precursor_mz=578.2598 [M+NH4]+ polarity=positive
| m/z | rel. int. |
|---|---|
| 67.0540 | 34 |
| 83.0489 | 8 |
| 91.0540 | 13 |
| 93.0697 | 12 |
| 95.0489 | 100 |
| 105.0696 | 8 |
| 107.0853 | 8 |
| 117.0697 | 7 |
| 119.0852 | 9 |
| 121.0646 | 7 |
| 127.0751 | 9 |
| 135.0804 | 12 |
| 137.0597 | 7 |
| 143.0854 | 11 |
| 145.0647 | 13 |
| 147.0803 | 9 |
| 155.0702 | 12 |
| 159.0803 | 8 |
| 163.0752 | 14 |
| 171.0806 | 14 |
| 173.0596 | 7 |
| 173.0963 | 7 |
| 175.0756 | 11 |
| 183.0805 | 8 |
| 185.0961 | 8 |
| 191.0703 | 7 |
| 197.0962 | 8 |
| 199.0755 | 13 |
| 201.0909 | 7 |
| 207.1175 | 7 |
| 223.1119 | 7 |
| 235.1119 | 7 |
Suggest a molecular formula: C29H36O11. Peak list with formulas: 199.0755 C13H11O2+; 171.0806 C12H11O+; 163.0752 C10H11O2+; 155.0702 C8H11O3+; 145.0647 C10H9O+; 95.0489 C6H7O+; 91.0540 C7H7+; 67.0540 C5H7+. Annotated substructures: ester; lactone; ketone; alcohol; methoxy; furan; epoxide. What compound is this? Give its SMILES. COC(=O)C(O)C1C(C)(C)C(OC(C)=O)C2(O)C(=O)C1(C)C1CCC3(C)C(c4ccoc4)OC(=O)CC3C13OC23. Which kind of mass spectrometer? Orbitrap ID-X. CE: 60% (normalized).
